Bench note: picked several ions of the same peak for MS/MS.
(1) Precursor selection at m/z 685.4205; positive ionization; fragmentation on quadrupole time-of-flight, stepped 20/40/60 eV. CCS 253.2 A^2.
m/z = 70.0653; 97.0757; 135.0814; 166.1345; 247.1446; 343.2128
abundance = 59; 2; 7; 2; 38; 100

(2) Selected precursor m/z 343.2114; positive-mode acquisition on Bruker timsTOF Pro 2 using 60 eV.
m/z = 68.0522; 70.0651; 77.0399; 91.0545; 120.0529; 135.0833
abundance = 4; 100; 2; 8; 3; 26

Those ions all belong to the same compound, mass 342.2066 from 685.4205 as [2M+H]+; 342.2041 from 343.2114 as [M+H]+.
Which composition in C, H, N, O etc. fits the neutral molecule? C19H26N4O2. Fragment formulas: from the [M+H]+ precursor, 91.0545 C7H7+, 70.0651 C4H8N+. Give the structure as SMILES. COc1ccc(CNC(=O)N2CCCC2c2c(C)n[nH]c2C)cc1C.
